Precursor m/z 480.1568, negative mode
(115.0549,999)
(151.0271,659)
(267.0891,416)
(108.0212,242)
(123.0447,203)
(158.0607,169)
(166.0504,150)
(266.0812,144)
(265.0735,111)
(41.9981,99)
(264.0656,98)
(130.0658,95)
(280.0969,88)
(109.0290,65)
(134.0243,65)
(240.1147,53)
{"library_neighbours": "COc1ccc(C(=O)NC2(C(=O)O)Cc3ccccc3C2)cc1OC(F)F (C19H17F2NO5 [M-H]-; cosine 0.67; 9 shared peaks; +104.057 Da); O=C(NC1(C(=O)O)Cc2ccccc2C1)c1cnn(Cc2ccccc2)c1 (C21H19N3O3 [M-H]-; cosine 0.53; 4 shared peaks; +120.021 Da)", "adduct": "[M+Cl]-", "candidate_formulas": "C17H37Cl2N5S2 (+1.5 ppm), C27H27NO5 (-3.4 ppm), C23H31N3O2S2 (+3.7 ppm), C22H33ClFNO3S (+4.6 ppm), C21H33FNO4PS (+5.0 ppm); 76 CHNOPSFCl formulas within 5 ppm", "formula": "C27H27NO5", "precursor_ion": "C27H27ClNO5-", "fragments": "267.0891 C16H13NO3-; 166.0504 C8H8NO3-; 158.0607 C10H8NO-; 123.0447 C7H7O2-; 115.0549 C9H7-", "diagnostic_ions": "41.9981 = cyanate", "smiles": "COc1ccc(C(=O)NC2(C(=O)O)Cc3ccccc3C2)cc1OCCc1cccc(C)c1", "instrument": "Orbitrap ID-X", "collision_energy": "NCE 60%"}
